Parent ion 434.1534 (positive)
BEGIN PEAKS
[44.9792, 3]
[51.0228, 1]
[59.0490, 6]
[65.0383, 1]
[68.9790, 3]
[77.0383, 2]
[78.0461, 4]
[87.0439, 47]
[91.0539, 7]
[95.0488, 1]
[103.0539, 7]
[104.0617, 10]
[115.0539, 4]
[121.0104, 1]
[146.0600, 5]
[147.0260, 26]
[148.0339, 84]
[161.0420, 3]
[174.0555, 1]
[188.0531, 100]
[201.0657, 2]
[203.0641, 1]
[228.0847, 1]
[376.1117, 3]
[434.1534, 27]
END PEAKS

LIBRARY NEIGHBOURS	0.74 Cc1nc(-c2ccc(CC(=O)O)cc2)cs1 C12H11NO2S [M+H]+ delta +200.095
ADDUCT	[M+H]+
FORMULA	C24H23N3O3S
FRAGMENTS	188.0531 C11H10NS+; 91.0539 C7H7+; 87.0439 C4H7O2+; 78.0461 C6H6+; 59.0490 C3H7O+
NAME	PHT-7.3
SMILES	Cc1ccc(-c2csc(Cn3nc(CC4OCCCO4)c4ccccc4c3=O)n2)cc1
INSTRUMENT	Orbitrap ID-X, MSn scans merged into one pseudo-MS2
COLLISION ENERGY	stepped or merged NCE 20/40/45/60
